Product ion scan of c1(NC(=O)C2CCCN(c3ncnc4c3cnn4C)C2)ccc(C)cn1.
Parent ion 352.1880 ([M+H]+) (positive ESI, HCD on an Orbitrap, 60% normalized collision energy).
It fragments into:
strong [30-100%]: 67.0539 94.0649 109.0758 151.0614
medium [5-30%]: 42.0337 53.0384 65.0383 95.0489 110.0598 121.0759 133.0507 162.0775 175.0867 185.1077 188.0932 216.1249 226.1095 244.1203
weak [0-5%]: 92.0494 119.0602
